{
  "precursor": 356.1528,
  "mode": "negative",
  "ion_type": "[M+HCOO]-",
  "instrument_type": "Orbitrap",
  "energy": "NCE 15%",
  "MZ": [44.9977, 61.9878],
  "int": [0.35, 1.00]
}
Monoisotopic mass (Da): 311.1546
Formula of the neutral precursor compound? C17H18FN5
Structural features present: aniline nitrogen, benzene ring, aryl fluoride
Can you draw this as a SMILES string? CCc1cc(NC(C)c2nnnn2-c2ccccc2)ccc1F
